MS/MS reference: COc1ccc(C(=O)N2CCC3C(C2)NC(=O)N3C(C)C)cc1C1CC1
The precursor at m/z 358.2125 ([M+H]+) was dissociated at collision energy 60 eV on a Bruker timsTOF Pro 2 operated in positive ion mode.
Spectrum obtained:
strong (>30%): 91.0551 [C7H7+] 104.0629 [C8H8+] 115.0549 [C9H7+] 131.0498 [C9H7O+] 132.0578 [C7H6N3+] 175.0763 [C11H11O2+]
medium (5-30%): 77.0395 [C6H5+] 78.0472 [C6H6+] 103.0549 [C8H7+] 117.0704 [C9H9+] 147.0811 [C10H11O+] 173.0602 [C11H9O2+]
